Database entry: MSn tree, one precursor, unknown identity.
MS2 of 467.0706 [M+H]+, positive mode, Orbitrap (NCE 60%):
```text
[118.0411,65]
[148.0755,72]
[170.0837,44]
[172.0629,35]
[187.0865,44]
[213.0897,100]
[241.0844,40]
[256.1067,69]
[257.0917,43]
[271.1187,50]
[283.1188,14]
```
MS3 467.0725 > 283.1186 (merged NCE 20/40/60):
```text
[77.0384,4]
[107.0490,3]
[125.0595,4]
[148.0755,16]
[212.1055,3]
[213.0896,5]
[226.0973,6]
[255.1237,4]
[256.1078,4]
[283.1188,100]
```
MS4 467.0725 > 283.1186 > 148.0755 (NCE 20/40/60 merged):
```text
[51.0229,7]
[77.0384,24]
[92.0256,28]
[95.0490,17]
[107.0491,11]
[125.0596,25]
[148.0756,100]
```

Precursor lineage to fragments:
C22H20BrN4O3+ -(C7H5BrO)-> C15H15N4O2+
Assigned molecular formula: C22H19BrN4O3. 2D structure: COc1cccc(-n2nc3c(=O)n(CC(=O)c4ccc(Br)cc4)nc(C)c3c2C)c1.
